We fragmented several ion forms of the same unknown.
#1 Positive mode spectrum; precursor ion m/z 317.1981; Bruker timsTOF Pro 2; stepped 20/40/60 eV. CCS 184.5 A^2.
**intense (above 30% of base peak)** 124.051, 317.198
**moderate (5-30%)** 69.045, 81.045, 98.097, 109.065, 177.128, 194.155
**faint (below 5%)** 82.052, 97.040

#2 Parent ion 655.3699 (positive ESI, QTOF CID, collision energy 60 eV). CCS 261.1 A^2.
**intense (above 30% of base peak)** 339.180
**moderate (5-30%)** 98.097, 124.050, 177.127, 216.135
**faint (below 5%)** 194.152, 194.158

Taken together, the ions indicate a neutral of 316.1908 from 317.1981 as [M+H]+, 316.1903 from 655.3699 as [2M+Na]+.
1. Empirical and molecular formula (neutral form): C17H24N4O2
2. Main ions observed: from the [M+H]+ precursor, 194.155 C12H20NO+; 177.128 C12H17O+; 124.051 C5H6N3O+; 98.097 C6H12N+; 81.045 C4H5N2+
3. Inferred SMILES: CCc1ccc(C2CC(C)CCN2C(=O)Nc2cnn(C)c2)o1
